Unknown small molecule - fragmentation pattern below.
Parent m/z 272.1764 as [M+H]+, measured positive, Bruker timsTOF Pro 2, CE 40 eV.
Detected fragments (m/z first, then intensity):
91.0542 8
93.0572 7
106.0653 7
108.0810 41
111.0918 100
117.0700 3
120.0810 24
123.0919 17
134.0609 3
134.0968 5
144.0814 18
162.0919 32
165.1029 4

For [M+H]+ the neutral molecule weighs 272.1764 - 1.0073 = 271.1691.
There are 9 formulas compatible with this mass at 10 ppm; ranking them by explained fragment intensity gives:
C16H21N3O +2.4 ppm, 99%
C9H18FN9 +8.1 ppm, 86%
C13H22FN3O2 -1.8 ppm, 79%
C9H18FN9 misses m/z 165.1029; C16H21N3O gets it as C9H13N2O+.
We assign C16H21N3O, which fits the MS/MS peaks best (+2.4 ppm; RDBE = 8).
Assigned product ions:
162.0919 C10H12NO+, loss of C6H10N2
144.0814 C10H10N+, loss of C6H12N2O
120.0810 C8H10N+, loss of C8H12N2O
111.0918 C6H11N2+, loss of C10H11NO
108.0810 C7H10N+, loss of C9H12N2O
Substructures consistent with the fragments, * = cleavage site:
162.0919 *CCC(=O)Nc1ccc(C)cc1
111.0918 *n1nc(C)c(C)c1C
108.0810 *Nc1ccc(C)cc1
The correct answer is N-(4-methylphenyl)-3-(3,4,5-trimethyl-1H-pyrazol-1-yl)propanamide, C16H21N3O, SMILES Cc1ccc(NC(=O)CCn2nc(C)c(C)c2C)cc1.
